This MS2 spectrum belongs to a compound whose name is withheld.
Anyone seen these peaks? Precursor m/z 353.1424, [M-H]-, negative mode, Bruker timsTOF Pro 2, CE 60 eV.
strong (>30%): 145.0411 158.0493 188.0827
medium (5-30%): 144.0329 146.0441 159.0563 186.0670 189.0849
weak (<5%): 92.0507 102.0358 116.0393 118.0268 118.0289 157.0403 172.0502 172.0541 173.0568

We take [M-H]-, so the intact neutral weighs 353.1424 + 1.0073 = 354.1497 Da.
Elemental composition C19H19FN4O2 (+1.3 ppm, RDBE 12), picked from 66 formulas within 10 ppm.
Breaking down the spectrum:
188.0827 C10H10N3O-, loss of C9H8FNO
186.0670 C10H8N3O-, loss of C9H10FNO
157.0403 C9H5N2O-, loss of C10H13FN2O
145.0411 C8H5N2O-, loss of C11H13FN2O
144.0329 C8H4N2O-, loss of C11H14FN2O
Identity: 1-[2-(4-fluorophenyl)ethyl]-3-methyl-3-[(4-oxo-3,4-dihydroquinazolin-2-yl)methyl]urea, C19H19FN4O2, structure CN(Cc1nc2ccccc2c(=O)[nH]1)C(=O)NCCc1ccc(F)cc1.
